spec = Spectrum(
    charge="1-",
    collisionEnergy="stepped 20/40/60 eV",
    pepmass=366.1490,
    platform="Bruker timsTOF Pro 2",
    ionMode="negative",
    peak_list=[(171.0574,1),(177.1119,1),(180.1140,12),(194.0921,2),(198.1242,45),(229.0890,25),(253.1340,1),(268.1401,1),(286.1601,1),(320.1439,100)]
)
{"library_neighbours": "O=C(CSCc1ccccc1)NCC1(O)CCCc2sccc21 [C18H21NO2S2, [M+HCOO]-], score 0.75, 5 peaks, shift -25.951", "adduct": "[M+HCOO]-", "formula": "C16H23N3O2S", "smiles": "C1CC(NC(=O)CSCc2ccccc2)CCN1CC(N)=O"}
